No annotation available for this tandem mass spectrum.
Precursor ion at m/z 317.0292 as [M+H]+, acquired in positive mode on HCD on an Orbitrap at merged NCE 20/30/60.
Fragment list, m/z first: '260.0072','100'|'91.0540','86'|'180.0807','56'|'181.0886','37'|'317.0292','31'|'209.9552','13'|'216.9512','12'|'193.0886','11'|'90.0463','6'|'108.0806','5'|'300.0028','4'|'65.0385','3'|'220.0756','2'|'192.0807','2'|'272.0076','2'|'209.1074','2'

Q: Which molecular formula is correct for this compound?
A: C15H13BrN2O
Q: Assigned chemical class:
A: Carboxylic acids and derivatives / Amino acids, peptides, and analogues
Q: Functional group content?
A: lactam, secondary amine, benzene ring, aryl bromide
Q: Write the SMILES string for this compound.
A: O=C1CNC(c2ccccc2)c2cc(Br)ccc2N1
